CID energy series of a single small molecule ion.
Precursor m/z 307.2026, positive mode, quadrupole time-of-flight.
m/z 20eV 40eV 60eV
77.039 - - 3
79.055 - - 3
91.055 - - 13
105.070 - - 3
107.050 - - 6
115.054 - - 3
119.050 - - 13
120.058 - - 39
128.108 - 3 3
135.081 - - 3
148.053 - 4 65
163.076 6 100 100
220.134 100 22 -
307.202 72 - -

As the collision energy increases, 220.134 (C13H18NO2+) gives way to 163.076 (C10H11O2+) as the dominant ion.
1. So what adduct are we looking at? [M+H]+
2. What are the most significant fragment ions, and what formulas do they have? 220.134 C13H18NO2+; 163.076 C10H11O2+; 148.053 C9H8O2+; 120.058 C8H8O+; 119.050 C8H7O+; 91.055 C7H7+
3. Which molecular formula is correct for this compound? C17H26N2O3
4. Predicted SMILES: CC(C)c1ccc(C(=O)NCC(C)N2CCOCC2)c(O)c1
